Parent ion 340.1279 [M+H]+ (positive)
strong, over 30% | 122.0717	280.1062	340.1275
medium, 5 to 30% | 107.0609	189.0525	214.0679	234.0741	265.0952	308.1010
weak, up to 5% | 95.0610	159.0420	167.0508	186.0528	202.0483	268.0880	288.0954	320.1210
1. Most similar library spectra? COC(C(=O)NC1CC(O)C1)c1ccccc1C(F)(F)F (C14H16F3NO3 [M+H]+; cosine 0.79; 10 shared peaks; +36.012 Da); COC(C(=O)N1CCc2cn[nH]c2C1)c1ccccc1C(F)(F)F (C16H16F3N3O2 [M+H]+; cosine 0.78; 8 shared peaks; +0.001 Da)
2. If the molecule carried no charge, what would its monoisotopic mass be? 339.1195
3. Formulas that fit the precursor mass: C12H22ClN3O6 (+2.7 ppm), C16H16F3N3O2 (+3.4 ppm), C14H13N9O2 (+4.1 ppm), C15H27Cl2NOS (+4.7 ppm), C13H25NO5S2 (+9.5 ppm); 62 CHNOPSFCl formulas within 10 ppm
4. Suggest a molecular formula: C16H16F3N3O2
5. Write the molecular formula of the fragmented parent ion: C16H17F3N3O2+
6. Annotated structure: COC(C(=O)N1CCc2nc[nH]c2C1)c1ccccc1C(F)(F)F
7. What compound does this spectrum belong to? 1-{3H,4H,5H,6H,7H-imidazo[4,5-c]pyridin-5-yl}-2-methoxy-2-[2-(trifluoromethyl)phenyl]ethan-1-one
8. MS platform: Bruker timsTOF Pro 2
9. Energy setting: 20 eV
10. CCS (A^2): 178.2
